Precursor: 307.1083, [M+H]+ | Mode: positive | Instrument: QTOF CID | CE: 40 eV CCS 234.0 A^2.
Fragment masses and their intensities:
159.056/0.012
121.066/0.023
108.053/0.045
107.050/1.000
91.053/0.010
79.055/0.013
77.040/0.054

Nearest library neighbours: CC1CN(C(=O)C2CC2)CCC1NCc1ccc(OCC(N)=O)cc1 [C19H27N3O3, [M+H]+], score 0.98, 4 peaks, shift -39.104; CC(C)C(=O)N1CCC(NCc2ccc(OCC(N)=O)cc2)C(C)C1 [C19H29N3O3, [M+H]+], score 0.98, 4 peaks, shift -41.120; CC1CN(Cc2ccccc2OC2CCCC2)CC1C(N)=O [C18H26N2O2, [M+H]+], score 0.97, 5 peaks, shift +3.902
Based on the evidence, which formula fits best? C18H14N2O3
Determine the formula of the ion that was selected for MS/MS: C18H15N2O3+
Which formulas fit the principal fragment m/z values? 107.050 C7H7O+, 77.040 C6H5+
Motif-indicating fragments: 107.050 = hydroxybenzyl; 77.040 = phenyl
Functional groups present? phenol, benzene ring, furan
Predicted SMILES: Oc1ccc(CCc2nc(-c3cc4ccccc4o3)no2)cc1
